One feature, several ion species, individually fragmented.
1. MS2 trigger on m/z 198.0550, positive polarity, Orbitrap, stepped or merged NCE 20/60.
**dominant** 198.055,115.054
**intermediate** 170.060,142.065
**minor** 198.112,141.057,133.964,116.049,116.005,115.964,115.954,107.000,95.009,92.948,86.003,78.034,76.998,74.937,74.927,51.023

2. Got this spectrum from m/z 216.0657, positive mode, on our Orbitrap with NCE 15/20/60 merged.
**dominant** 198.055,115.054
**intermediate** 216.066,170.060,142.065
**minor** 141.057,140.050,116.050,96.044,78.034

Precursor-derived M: 215.0583 from 198.0550 as [M+H-H2O]+, 215.0584 from 216.0657 as [M+H]+.
Formula: C12H9NO3. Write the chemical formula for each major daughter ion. from the [M+H]+ precursor, 198.055 C12H8NO2+, 170.060 C11H8NO+, 142.065 C10H8N+, 141.057 C10H7N+. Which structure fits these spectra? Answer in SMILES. n1cccc(Oc2ccccc2)c1C(=O)O.
